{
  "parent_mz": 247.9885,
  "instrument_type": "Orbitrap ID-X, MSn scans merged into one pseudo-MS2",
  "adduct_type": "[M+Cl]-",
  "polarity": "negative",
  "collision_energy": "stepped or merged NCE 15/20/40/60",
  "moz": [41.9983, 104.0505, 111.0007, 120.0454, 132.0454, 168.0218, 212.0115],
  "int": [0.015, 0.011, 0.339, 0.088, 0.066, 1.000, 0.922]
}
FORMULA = C9H8ClNO3
CLASS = Organic acids and derivatives > Carboxylic acids and derivatives
SMILES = O=C(O)CNC(=O)c1ccc(Cl)cc1
NAME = 2-[(4-chlorophenyl)carbonylamino]acetic acid
